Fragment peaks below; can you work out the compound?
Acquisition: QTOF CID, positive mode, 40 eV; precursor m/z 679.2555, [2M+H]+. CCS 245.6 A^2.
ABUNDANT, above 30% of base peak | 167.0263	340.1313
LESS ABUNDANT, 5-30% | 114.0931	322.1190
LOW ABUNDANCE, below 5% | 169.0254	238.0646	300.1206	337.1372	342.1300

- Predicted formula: C17H22ClNO4
- Structure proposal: Cc1cc(Cl)c(C(=O)N(CCC(=O)O)C2CCOCC2)cc1C
